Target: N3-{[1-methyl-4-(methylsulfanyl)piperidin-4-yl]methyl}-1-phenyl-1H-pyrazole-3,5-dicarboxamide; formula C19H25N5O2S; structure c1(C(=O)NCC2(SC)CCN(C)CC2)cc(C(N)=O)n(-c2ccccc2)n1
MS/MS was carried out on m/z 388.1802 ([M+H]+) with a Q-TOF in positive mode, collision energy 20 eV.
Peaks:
Strong (> 30 %): [340.1775 [C18H22N5O2+], 388.1808 [C19H26N5O2S+]]
Medium (5–30 %): [158.1006 [C8H16NS+], 297.1361 [C16H17N4O2+]]
Weak (≤ 5 %): [110.0972 [C7H12N+], 214.0623 [C11H8N3O2+]]
